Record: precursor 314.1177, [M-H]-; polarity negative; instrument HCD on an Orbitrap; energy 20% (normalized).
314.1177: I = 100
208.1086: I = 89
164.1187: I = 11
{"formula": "C13H21N3O4S", "fragments": "208.1086 C10H14N3O2-, 164.1187 C9H14N3-", "rdbe": "5", "smiles": "CCCS(=O)(=O)N1CCCC(c2nc(C(=O)O)c(C)[nH]2)C1"}
